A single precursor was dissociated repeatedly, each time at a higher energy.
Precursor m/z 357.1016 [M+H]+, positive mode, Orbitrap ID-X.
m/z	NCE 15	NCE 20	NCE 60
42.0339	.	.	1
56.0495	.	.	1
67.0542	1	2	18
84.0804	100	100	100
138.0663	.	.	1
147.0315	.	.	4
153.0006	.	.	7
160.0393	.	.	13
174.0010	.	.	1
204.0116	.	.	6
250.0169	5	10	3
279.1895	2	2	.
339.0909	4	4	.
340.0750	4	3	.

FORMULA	C17H16N4O3S
SMILES	NC1(c2noc(-c3csc(-c4ccc5c(c4)OCO5)n3)n2)CCCC1
